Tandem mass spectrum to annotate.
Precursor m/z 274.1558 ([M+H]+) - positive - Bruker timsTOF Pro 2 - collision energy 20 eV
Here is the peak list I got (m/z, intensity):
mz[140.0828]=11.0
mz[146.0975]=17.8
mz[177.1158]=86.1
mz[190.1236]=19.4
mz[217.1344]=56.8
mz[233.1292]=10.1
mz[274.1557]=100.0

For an [M+H]+ ion, the uncharged species has mass 274.1558 - 1.0073 = 273.1485 Da.
Candidate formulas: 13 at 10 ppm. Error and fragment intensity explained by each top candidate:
C12H20FN3O3 -1.3 ppm, 81%
C15H19N3O2 +2.9 ppm, 100%
C13H24NO3P -3.1 ppm, 48%
C10H20ClN7 +6.0 ppm, 86%
C8H16FN9O +8.6 ppm, 100%
Result: C15H19N3O2 (+2.9 ppm, RDBE 8). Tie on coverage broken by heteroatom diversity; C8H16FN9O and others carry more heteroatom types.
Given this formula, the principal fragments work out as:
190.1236 C12H16NO+, loss of C3H4N2O
177.1158 C11H15NO+, loss of C4H5N2O
146.0975 C10H12N+, loss of C5H8N2O2
140.0828 C6H10N3O+, loss of C9H10O
Suggested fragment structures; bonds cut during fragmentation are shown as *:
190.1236 *CN1CCOC(c2ccccc2C)C1
177.1158 *N1CCOC(c2ccccc2C)C1
Compound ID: 4-[(4-methyl-1,2,5-oxadiazol-3-yl)methyl]-2-(2-methylphenyl)morpholine; molecular formula C15H19N3O2; SMILES Cc1ccccc1C1CN(Cc2nonc2C)CCO1
